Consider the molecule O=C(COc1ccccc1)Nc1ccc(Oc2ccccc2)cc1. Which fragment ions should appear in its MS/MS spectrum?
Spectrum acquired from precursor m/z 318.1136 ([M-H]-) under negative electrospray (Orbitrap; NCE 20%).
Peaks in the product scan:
<mass_to_charge>93.034 185.060 260.108 318.114</mass_to_charge>
<rel_int>22 19 100 70</rel_int>
